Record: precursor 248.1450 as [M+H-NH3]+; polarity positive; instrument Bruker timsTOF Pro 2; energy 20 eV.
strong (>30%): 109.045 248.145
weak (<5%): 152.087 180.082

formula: C15H21FN2O
smiles: CCN(Cc1cccc(F)c1)C(=O)CC1(N)CCC1
